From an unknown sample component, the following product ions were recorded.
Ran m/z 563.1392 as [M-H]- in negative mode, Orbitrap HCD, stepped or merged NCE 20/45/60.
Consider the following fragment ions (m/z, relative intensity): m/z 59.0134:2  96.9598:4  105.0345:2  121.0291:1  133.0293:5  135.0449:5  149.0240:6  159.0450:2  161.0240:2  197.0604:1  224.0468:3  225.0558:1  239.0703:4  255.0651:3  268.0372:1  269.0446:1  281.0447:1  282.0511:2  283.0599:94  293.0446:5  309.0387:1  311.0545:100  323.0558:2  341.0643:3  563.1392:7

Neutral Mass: 564.1479
Precursor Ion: C26H27O14-
Diagnostic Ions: 59.0134 = acetate or sugar cross-ring ion
Formula: C26H28O14
Smiles: O(C1OCC(O)C(O)C1O)C1C(O)C(CO)OC(c2c(O)cc(O)c3c(=O)c(-c4ccc(O)cc4)coc23)C1O
